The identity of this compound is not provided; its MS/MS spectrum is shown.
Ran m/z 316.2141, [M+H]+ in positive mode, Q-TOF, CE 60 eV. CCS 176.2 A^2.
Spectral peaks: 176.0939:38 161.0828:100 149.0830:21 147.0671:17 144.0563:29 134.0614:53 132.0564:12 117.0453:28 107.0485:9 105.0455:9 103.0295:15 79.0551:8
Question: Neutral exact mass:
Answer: 315.2059
Question: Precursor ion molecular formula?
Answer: C17H26N5O+
Question: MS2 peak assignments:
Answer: 176.0939 C8H10N5+, 161.0828 C8H9N4+, 147.0671 C7H7N4+, 144.0563 C8H6N3+, 132.0564 C7H6N3+, 79.0551 C6H7+
Question: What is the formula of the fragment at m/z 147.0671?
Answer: C7H7N4+
Question: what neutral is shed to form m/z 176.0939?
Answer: C9H16O
Question: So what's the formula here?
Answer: C17H25N5O
Question: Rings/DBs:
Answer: 8
Question: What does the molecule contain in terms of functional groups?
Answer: methoxy, aniline nitrogen, pyridine, pyrimidine
Question: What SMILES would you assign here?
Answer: CCC1(CC)C(OC)CC1N(C)c1ncnc2nc(N)ccc12
